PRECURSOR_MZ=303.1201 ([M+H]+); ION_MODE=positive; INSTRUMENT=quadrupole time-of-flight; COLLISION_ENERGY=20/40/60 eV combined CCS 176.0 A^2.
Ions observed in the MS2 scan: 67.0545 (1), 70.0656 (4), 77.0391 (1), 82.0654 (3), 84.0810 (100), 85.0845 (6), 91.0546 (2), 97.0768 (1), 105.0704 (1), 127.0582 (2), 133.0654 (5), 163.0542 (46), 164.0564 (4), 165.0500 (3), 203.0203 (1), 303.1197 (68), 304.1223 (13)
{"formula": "C13H22N2O2S2", "smiles": "CC(C)(C)c1ccc(S(=O)(=O)NC2CCCNC2)s1"}
